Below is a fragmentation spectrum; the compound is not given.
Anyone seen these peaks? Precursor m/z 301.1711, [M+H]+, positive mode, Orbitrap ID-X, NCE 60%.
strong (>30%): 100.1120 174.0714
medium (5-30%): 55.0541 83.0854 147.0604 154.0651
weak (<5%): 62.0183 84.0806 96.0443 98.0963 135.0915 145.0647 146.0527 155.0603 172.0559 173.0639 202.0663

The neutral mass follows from [M+H]+ as 301.1711 - 1.0073 = 300.1638 Da.
For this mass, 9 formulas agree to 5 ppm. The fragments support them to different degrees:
C18H21FN2O +0.1 ppm, 99%
C8H19F3N8O +1.4 ppm, 94%
C10H25FN4O3S +2.3 ppm, 83%
C15H22F2N2O2 -3.7 ppm, 35%
C21H20N2 +3.9 ppm, 39%
best_formula=C18H21FN2O ppm_error=+0.1 rdbe=9
Main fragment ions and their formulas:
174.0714 C11H9FN+, loss of C7H13NO
154.0651 C11H8N+, loss of C7H14FNO
100.1120 C6H14N+, loss of C12H8FNO
83.0854 C6H11+, loss of C12H11FN2O
55.0541 C4H7+, loss of C14H15FN2O
For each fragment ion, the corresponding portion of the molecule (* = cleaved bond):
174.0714 *Cc1cccn1-c1ccc(F)cc1
154.0651 *Cc1cccn1-c1ccc(*)cc1
100.1120 *N1CCCC(C)C1
83.0854 *CCCC(C)C*
Taken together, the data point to 2-[1-(4-FLUOROPHENYL)-1H-PYRROL-2-YL]-1-(3-METHYLPIPERIDIN-1-YL)ETHAN-1-ONE (C18H21FN2O; CC1CCCN(C(=O)Cc2cccn2-c2ccc(F)cc2)C1).
Any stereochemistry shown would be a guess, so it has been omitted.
